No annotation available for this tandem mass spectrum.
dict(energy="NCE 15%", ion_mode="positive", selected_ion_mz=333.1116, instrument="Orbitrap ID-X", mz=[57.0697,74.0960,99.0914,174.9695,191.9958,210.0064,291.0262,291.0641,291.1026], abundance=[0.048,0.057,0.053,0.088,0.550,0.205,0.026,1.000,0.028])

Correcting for [M+H]+, the parent compound comes out at 333.1116 - 1.0073 = 332.1043 Da.
40 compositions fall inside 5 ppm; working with C13H20N2O6S (+0.3 ppm; RDBE 5).
With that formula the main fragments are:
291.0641 C10H15N2O6S+, loss of propene (C3H6)
191.9958 C5H6NO5S+, loss of C8H15NO
174.9695 C5H3O5S+, loss of C8H18N2O
99.0914 C5H11N2+, loss of C8H10O6S
74.0960 C4H12N+, loss of C9H9NO6S
57.0697 C4H9+, loss of C9H12N2O6S; butyl cation
Parts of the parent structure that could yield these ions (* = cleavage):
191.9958 *NS(=O)(=O)c1ccc(C(=O)O*)o1
174.9695 *OC(=O)c1ccc(S(*)(=O)=O)o1
74.0960 *NCCCC
57.0697 *CCCC
Note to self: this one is O=S(=O)(NC(=O)NCCCC)c1ccc(C(=O)OC(C)C)o1, C13H20N2O6S.
